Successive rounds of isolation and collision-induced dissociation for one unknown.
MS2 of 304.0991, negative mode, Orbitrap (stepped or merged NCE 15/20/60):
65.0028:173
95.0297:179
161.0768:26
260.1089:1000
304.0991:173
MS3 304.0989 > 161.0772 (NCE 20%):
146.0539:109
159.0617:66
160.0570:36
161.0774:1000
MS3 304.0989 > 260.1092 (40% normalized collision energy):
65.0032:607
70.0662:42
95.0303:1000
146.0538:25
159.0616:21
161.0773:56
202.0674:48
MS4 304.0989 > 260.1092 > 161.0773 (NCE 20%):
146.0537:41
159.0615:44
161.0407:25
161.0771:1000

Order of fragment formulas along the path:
C16H15FNO4- -(CO2)-> C15H15FNO2-
Name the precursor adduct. [M-H]-. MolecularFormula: C16H16FNO4. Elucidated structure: CCN(C(=O)c1cc(C(=O)O)co1)C(C)c1ccc(F)cc1.
